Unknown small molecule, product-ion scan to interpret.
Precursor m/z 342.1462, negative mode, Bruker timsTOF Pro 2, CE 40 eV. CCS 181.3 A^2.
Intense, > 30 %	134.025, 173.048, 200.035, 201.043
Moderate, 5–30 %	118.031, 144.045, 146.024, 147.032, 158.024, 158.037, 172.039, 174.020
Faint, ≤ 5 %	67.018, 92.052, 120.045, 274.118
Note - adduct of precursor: [M-H]-. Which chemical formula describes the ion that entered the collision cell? C18H20N3O4-. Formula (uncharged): C18H21N3O4. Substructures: amide, secondary amine, benzene ring, pyrrolidine, furan. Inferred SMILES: CN(C(=O)COc1cccc(NC(=O)c2ccco2)c1)C1CCNC1.
